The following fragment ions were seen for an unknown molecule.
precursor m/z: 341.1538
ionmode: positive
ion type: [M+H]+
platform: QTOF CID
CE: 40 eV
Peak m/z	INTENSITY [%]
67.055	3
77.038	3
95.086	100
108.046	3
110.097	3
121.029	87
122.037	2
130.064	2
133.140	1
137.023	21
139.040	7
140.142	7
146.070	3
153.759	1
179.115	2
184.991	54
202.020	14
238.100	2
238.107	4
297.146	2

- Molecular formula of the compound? C16H24N2O4S
- Predicted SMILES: N(C)(C)CC1CCC(NS(=O)(=O)c2ccc3c(c2)OCO3)CC1
